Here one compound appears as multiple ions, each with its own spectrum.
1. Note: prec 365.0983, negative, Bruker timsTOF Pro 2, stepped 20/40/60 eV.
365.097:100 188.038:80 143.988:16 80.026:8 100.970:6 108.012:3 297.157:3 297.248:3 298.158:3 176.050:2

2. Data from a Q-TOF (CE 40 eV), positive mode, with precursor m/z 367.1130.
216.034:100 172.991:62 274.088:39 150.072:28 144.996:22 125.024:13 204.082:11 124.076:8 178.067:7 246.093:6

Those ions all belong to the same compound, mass 366.1056 from 365.0983 as [M-H]-, 366.1057 from 367.1130 as [M+H]+.
Q: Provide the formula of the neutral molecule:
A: C17H19FN2O4S
Q: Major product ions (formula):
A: from the [M-H]- precursor, 188.038 C7H10NO3S-, 143.988 C5H4O3S-, 108.012 C2H6NO2S-, 80.026 C5H4O-
Q: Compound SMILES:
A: Cc1oc(C(=O)Nc2ccc(C3CC3)c(F)c2)cc1S(=O)(=O)N(C)C
